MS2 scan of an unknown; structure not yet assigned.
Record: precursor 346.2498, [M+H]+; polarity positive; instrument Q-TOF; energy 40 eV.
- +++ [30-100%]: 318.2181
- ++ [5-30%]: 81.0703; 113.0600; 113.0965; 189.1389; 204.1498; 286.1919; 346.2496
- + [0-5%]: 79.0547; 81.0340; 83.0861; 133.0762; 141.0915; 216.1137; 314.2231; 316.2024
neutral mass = 345.2416
formula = C20H31N3O2
rdbe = 7
groups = amide, methoxy, aniline nitrogen, pyridine
name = N-{[2-(azepan-1-yl)pyridin-4-yl]methyl}-1-(2-methoxyethyl)cyclobutane-1-carboxamide
smiles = COCCC1(C(=O)NCc2ccnc(N3CCCCCC3)c2)CCC1
